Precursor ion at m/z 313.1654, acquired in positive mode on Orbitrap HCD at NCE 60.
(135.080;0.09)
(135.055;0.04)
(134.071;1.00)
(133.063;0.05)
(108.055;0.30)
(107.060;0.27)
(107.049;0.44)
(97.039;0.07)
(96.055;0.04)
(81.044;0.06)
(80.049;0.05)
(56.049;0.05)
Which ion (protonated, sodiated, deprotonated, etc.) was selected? [M+H]+. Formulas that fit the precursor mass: C17H28OS2 (-0.1 ppm), C17H20N4O2 (-1.6 ppm), C14H26F2O3S (+3.4 ppm); 17 CHNOPSFCl formulas within 5 ppm. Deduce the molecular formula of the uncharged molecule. C17H20N4O2. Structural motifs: amide, benzene ring. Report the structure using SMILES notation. C(C)Oc1ccc(CC(=O)NC2CN(c3cnccn3)C2)cc1.
